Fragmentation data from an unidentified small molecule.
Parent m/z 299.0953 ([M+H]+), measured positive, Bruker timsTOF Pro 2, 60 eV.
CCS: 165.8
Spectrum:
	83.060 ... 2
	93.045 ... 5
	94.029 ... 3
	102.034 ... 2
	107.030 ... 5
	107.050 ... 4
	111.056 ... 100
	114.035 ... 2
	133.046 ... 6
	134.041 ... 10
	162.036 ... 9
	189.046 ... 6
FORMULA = C15H11FN4O2
SMILES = O=C(Nc1ccncc1O)c1c[nH]nc1-c1ccccc1F
NAME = 3-(2-fluorophenyl)-N-(3-hydroxypyridin-4-yl)-1H-pyrazole-4-carboxamide
